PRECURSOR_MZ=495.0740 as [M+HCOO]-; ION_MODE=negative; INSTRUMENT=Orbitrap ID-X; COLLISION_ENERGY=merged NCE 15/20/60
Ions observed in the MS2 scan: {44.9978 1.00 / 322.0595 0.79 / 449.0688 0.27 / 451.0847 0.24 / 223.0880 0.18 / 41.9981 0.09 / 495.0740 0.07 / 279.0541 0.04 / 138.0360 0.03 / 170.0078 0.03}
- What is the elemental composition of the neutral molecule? C20H14F4N4O2S
- What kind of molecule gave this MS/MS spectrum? Azolidines / Imidazolidines
- Molecule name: N-desmethyl enzalutamide
- Output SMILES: CC1(C)C(=O)N(c2ccc(C#N)c(C(F)(F)F)c2)C(=S)N1c1ccc(C(N)=O)c(F)c1
